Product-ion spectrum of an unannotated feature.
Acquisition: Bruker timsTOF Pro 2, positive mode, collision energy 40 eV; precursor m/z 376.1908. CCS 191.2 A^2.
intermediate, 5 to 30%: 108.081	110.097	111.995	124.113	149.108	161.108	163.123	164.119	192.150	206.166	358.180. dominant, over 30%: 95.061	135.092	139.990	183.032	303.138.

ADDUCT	[M+H]+
FORMULA	C19H26ClN5O
SMILES	CCN1CCCC(CN(C)C(=O)c2ccc(Cl)cn2)C1c1cnn(C)c1
NAME	5-chloro-N-{[(2R,3S)-1-ethyl-2-(1-methyl-1H-pyrazol-4-yl)piperidin-3-yl]methyl}-N-methylpyridine-2-carboxamide
